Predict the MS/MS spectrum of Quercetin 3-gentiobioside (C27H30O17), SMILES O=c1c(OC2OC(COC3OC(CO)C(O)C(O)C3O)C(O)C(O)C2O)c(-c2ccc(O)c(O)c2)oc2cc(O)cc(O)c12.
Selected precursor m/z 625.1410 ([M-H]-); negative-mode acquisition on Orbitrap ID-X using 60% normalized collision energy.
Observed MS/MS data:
  301.0345 <0.181>
  300.0265 <1.000>
  283.0241 <0.022>
  273.0396 <0.025>
  272.0317 <0.033>
  271.0239 <0.615>
  255.0289 <0.333>
  254.0212 <0.034>
  243.0289 <0.076>
  227.0340 <0.023>
  178.9977 <0.118>
  163.0029 <0.041>
  151.0029 <0.216>
  121.0289 <0.031>
  107.0132 <0.023>
